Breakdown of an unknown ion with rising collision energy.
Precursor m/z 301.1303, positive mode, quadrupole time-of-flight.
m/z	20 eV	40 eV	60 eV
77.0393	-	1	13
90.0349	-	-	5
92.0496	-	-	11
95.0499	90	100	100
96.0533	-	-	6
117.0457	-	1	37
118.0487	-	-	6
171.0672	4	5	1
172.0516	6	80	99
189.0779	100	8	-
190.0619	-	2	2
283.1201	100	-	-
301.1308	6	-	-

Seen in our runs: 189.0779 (C9H9N4O+) tops the low-energy scan, 95.0499 (C6H7O+) tops the high-energy scan.
ADDUCT	[M+H]+
FORMULA	C15H16N4O3
SMILES	C(=O)(O)C1CCCC1NC(=O)c1ncn(-c2ccccc2)n1
NAME	rac-(1R,2S)-2-(1-phenyl-1H-1,2,4-triazole-3-amido)cyclopentane-1-carboxylic acid
